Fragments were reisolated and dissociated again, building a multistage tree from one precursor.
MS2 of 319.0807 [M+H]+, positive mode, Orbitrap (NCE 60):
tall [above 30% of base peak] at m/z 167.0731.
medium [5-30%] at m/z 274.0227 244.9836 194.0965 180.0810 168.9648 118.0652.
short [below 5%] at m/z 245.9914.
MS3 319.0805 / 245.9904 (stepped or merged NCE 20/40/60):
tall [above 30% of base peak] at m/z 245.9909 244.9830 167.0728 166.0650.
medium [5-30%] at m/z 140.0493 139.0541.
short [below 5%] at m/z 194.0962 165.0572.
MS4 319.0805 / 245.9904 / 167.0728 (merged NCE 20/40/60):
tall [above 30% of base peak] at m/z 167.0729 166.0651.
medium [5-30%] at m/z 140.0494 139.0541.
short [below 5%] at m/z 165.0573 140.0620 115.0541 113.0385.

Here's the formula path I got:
C16H20BrN2+, minus C4H11N gives C12H9BrN+, minus Br gives C12H9N+
1. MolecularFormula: C16H19BrN2
2. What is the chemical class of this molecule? Organoheterocyclic compounds > Pyridines and derivatives > Pheniramines
3. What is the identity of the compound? Brompheniramine
4. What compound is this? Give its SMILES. CN(C)CCC(c1ccc(Br)cc1)c1ccccn1
